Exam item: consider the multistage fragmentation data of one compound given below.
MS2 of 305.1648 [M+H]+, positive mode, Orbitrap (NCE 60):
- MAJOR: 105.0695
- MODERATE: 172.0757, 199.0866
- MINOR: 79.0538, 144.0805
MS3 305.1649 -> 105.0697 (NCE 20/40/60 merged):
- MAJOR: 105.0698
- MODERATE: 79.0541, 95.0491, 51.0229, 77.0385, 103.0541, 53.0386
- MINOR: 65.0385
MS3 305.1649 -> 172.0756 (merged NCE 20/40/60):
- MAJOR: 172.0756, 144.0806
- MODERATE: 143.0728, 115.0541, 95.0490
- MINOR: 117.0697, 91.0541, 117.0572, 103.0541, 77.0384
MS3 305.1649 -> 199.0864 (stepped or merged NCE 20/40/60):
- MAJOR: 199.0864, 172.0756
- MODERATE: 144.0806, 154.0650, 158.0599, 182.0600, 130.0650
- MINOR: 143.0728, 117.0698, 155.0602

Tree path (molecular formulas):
C20H21N2O+ -(C12H12N2O)-> C8H9+
C20H21N2O+ -(C9H11N)-> C11H10NO+
C20H21N2O+ -(C8H10)-> C12H11N2O+
1. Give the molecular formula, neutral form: C20H20N2O
2. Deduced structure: c1cc(C)ccc1CN1CCc2[nH]c3ccccc3c(=O)c2C1
